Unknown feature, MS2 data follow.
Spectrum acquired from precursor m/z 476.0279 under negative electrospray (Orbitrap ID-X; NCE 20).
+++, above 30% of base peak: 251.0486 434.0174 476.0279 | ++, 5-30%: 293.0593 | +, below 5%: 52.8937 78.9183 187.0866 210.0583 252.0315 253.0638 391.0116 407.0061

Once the [M-H]- adduct is accounted for, M = 476.0279 + 1.0073 = 477.0352 Da.
The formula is C20H20BrN3O4S (-1.3 ppm, RDBE 12).
Consistent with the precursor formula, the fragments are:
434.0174 C18H17BrN3O3S-, loss of ketene (C2H2O)
391.0116 C17H16BrN2O2S-, loss of C3H3NO2
293.0593 C13H13N2O4S-, loss of C7H6BrN
251.0486 C11H11N2O3S-, loss of C9H8BrNO
Pretty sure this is N-[4-(3-{[(4-BROMOPHENYL)METHYL]SULFAMOYL}-4-METHYLPHENYL)-3-METHYL-1,2-OXAZOL-5-YL]ACETAMIDE, C20H20BrN3O4S, SMILES CC(=O)Nc1onc(C)c1-c1ccc(C)c(S(=O)(=O)NCc2ccc(Br)cc2)c1.
